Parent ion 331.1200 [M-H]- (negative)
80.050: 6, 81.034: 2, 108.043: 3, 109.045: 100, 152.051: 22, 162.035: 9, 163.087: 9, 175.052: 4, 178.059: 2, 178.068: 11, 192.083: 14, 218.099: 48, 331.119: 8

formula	C16H17FN4O3
groups	amide; benzene ring; pyrrolidine; aryl fluoride
smiles	Cc1cc(F)ccc1C(=O)N1CC2COCC2(c2nnc(N)o2)C1
instrument	Bruker timsTOF Pro 2
collision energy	40 eV
ccs	175.8
